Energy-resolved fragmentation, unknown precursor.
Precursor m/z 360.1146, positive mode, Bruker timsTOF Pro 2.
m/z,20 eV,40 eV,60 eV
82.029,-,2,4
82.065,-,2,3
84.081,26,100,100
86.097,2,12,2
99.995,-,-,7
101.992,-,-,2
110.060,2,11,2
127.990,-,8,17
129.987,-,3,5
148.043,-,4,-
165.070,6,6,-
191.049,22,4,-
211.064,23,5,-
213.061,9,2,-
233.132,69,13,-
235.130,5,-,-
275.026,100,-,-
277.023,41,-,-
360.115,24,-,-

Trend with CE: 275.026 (C10H12ClN2O3S+) dominant early, 84.081 (C5H10N+) dominant late.
{"adduct": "[M+H]+", "fragments": "275.026 C10H12ClN2O3S+; 233.132 C10H21N2O2S+; 211.064 C10H12ClN2O+; 127.990 C5H3ClNO+; 110.060 C6H8NO+; 86.097 C5H12N+; 84.081 C5H10N+", "formula": "C15H22ClN3O3S", "smiles": "O=C(c1cc(Cl)c[nH]1)N1CCCC(S(=O)(=O)NC2CCCC2)C1"}
